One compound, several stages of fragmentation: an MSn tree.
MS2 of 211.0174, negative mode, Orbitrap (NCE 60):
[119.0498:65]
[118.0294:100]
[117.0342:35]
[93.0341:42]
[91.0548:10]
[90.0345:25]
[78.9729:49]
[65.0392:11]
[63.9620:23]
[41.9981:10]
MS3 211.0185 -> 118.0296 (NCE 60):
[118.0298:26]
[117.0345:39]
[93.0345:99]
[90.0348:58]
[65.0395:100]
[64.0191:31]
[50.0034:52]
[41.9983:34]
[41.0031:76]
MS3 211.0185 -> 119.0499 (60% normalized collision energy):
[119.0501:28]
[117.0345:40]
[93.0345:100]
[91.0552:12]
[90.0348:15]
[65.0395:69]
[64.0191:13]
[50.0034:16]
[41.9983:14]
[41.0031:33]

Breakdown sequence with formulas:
C8H7N2O3S- -(CH3NO2S)-> C7H4NO-
Q: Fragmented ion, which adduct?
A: [M-H]-
Q: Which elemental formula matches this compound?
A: C8H8N2O3S
Q: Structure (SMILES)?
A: NS(=O)(=O)Cc1noc2ccccc12
Q: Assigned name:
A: zonisamide
